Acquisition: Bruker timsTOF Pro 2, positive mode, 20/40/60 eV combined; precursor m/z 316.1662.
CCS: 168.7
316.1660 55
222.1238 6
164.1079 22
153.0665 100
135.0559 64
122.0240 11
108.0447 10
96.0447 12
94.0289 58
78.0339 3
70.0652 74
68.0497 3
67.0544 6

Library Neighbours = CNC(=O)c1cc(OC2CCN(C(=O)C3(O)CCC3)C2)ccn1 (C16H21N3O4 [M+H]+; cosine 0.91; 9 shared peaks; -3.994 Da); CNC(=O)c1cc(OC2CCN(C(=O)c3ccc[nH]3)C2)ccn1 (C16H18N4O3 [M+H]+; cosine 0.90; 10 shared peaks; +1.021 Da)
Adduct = [M+H]+
Formula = C17H21N3O3
Rdbe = 9
Smiles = CNC(=O)c1cc(OC2CCN(C(=O)C3CC=CC3)C2)ccn1
Name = 4-{[1-(cyclopent-3-ene-1-carbonyl)pyrrolidin-3-yl]oxy}-N-methylpyridine-2-carboxamide
